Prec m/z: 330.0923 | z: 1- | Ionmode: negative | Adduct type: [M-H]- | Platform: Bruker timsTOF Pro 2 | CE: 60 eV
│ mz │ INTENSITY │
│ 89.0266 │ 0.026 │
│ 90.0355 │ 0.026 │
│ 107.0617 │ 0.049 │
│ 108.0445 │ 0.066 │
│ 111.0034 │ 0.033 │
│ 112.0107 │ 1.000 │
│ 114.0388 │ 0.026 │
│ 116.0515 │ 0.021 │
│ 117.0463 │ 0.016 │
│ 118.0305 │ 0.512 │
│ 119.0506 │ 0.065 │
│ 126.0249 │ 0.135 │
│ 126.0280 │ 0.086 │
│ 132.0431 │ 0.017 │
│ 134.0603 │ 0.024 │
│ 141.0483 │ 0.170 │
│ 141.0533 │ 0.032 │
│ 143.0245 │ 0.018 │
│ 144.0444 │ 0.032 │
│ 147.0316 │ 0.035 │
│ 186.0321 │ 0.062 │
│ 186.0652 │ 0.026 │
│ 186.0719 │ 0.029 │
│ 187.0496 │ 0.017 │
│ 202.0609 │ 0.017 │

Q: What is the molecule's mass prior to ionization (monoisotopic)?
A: 331.0991
Q: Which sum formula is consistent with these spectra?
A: C16H17N3O3S
Q: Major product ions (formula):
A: 141.0483 C6H9N2S-, 118.0305 C7H4NO-, 112.0107 C4H4N2S-
Q: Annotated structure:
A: CCc1nc(NC(=O)c2cccc3c2OC(C)C(=O)N3)sc1C
Q: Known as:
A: N-(4-ethyl-5-methyl-1,3-thiazol-2-yl)-2-methyl-3-oxo-3,4-dihydro-2H-1,4-benzoxazine-8-carboxamide
